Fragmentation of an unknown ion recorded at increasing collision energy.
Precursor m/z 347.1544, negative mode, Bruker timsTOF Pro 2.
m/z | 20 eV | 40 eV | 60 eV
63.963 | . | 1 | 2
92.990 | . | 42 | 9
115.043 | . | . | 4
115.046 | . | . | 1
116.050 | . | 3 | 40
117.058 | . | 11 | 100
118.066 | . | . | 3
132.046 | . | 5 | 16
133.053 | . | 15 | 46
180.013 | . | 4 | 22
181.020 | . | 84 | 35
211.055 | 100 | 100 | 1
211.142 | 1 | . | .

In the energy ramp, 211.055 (C9H11N2O2S-) starts as the base peak and 117.058 (C8H7N-) ends as it.
{"adduct": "[M-H]-", "fragments": "211.055 C9H11N2O2S-, 180.013 C8H6NO2S-, 117.058 C8H7N-, 116.050 C8H6N-, 92.990 CH3NO2S-", "formula": "C17H24N4O2S", "smiles": "CNS(=O)(=O)c1ccc2c(c1)CCN2Cc1c[nH]nc1C(C)(C)C"}
